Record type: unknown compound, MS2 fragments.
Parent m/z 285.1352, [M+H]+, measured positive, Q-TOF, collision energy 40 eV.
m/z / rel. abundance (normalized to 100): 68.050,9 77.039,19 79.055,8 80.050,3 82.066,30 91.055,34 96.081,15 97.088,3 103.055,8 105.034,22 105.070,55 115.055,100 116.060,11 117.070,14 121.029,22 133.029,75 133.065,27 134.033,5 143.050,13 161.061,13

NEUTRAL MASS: 284.1273
FRAGMENTS: 133.065 C9H9O+; 133.029 C8H5O2+; 121.029 C7H5O2+; 115.055 C9H7+; 105.070 C8H9+; 105.034 C7H5O+; 91.055 C7H7+; 77.039 C6H5+
FORMULA: C15H16N4O2
RDBE: 10
SMILES: c1(OC2CC2)ccccc1C(=O)N1CC(n2ccnn2)C1
NAME: 1-[1-(2-cyclopropoxybenzoyl)azetidin-3-yl]-1H-1,2,3-triazole
